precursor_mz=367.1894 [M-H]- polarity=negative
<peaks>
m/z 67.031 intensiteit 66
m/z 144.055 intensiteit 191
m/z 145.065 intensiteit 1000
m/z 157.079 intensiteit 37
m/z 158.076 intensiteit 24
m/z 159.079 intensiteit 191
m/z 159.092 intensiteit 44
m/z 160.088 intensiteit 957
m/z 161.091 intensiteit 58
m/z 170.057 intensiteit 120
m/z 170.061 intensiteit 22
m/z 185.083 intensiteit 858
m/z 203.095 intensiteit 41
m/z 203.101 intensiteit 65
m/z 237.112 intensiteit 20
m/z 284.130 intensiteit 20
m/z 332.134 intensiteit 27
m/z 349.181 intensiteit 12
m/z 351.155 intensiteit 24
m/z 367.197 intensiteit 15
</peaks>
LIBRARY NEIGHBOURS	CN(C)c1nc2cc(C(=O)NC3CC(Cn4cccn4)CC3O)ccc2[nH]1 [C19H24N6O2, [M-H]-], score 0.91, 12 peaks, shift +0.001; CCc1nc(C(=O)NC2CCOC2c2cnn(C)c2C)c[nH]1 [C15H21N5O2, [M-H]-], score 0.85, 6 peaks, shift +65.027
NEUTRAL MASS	368.1961
CANDIDATE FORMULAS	C19H24N6O2 (+1.6 ppm), C14H30FN4O4P (-6.0 ppm), C12H29FN8S2 (+7.1 ppm); 53 CHNOPSFCl formulas within 10 ppm
FORMULA	C19H24N6O2
GROUPS	amide; alcohol; benzene ring; imidazole
SMILES	CN(C)c1nc2cc(C(=O)NC3CC(Cn4ccnc4)CC3O)ccc2[nH]1
INSTRUMENT	Bruker timsTOF Pro 2
COLLISION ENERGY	60 eV
CCS	203.6
